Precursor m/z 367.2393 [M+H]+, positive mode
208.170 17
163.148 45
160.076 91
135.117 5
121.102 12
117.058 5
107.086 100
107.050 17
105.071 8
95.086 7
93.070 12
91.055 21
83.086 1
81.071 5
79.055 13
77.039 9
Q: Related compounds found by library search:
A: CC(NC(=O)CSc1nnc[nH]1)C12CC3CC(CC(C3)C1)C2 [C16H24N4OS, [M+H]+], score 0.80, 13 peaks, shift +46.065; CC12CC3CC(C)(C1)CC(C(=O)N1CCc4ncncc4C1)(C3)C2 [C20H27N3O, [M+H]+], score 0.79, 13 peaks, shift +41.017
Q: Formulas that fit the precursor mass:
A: C23H30N2O2 (+3.5 ppm), C13H28F2N8O2 (+4.6 ppm), C20H34ClF3 (+5.2 ppm), C13H34N8S2 (-7.5 ppm), C16H35FN4S2 (+9.0 ppm); 30 CHNOPSFCl formulas within 10 ppm
Q: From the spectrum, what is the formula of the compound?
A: C23H30N2O2
Q: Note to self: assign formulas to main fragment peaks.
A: 163.148 C12H19+, 160.076 C10H10NO+, 107.086 C8H11+
Q: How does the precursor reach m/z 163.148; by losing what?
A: C11H12N2O2
Q: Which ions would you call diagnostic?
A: 77.039 = phenyl
Q: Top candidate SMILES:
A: Cc1cccc2oc(CCNC(=O)C34CC5CC(C)(CC(C)(C5)C3)C4)nc12
Q: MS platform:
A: Bruker timsTOF Pro 2
Q: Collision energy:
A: 60 eV
Q: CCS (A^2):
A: 194.3
